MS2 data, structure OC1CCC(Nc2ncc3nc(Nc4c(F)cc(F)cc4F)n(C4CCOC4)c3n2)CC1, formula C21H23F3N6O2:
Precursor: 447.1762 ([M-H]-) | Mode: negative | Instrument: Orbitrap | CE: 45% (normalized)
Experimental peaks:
67.0300:90 121.0770:153 139.0875:999 217.0325:537 231.0356:43 232.0434:58 258.0464:37 259.0538:62[C11H5F2N6-] 287.0739:210 302.0846:398 329.0956:34 356.1232:37 357.1263:566 397.1579:33[C20H19F2N6O-] 427.1682:154[C21H21F2N6O2-] 447.1744:38[C21H22F3N6O2-]
